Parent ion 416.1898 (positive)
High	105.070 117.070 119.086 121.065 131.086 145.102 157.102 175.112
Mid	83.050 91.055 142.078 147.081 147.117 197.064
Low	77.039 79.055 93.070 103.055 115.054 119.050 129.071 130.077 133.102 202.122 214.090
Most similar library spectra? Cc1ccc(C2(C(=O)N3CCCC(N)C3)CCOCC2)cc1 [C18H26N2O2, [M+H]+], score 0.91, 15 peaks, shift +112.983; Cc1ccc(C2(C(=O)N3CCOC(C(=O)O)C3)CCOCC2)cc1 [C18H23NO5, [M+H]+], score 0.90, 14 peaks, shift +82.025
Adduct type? [M+H]+
Give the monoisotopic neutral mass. 415.1817
Assigned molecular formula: C23H29NO4S
What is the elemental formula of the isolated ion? C23H30NO4S+
Sum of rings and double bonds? 10
Deduced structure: CCS(=O)(=O)c1ccc(C(C)NC(=O)C2(c3ccc(C)cc3)CCOCC2)cc1
MS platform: Bruker timsTOF Pro 2
Which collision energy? 40 eV
CCS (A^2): 201.9
